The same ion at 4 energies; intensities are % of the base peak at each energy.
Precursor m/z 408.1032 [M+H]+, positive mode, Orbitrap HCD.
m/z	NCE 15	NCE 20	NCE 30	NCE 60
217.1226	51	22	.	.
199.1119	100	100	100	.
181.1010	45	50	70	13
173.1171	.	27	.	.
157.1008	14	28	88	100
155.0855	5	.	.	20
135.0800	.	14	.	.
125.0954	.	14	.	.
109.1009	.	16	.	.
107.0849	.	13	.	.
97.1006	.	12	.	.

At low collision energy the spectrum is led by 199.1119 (C14H15O+); at high energy, 157.1008 (C12H13+) takes over.
FORMULA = C20H22ClNO4S
SMILES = Cc1ccc2c(c1CCC(=O)O)CCC(NS(=O)(=O)c1ccc(Cl)cc1)C2
NAME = terutroban
